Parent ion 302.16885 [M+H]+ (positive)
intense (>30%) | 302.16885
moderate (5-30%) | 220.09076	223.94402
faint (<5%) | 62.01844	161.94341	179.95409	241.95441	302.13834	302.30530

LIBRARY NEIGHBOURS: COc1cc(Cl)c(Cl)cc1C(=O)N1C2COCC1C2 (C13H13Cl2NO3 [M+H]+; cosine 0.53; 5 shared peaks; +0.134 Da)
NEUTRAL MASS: 301.1613
FORMULA: C17H23N3S
GROUPS: thiophene; pyrimidine
SMILES: CN(c1ncnc2sc3c(c12)CCCC3)C1CCCCC1
NAME: GNF-Pf-4654
INSTRUMENT: Orbitrap ID-X
COLLISION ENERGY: NCE 20%
